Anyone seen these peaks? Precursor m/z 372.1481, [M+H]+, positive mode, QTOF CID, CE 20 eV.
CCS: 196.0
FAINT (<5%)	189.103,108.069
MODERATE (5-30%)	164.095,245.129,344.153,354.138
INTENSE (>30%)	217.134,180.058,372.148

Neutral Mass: 371.1401
Precursor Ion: C20H23ClN3O2+
Fragments: 354.138 C20H21ClN3O+, 344.153 C19H23ClN3O+, 245.129 C14H17N2O2+, 217.134 C13H17N2O+, 180.058 C10H11ClN+
Neutral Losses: H2O (water) to 354.138; CO (carbon monoxide) to 344.153
Formula: C20H22ClN3O2
Rdbe: 11
Smiles: CCC(=O)Nc1ccc(NC2CCCN(c3ccccc3Cl)C2=O)cc1
